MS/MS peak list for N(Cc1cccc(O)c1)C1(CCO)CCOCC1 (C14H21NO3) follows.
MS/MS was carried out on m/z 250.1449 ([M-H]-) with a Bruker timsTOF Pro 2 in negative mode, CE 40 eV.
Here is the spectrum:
peaks = [(93.035, 161, "C6H5O-"), (95.051, 53, "C6H7O-"), (106.043, 999, "C7H6O-"), (120.045, 196, "C7H6NO-"), (122.061, 530, "C7H8NO-"), (144.043, 56), (162.090, 59), (174.093, 37, "C11H12NO-"), (204.102, 58, "C12H14NO2-"), (250.146, 35, "C14H20NO3-")]
Ion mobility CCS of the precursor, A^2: 160.0
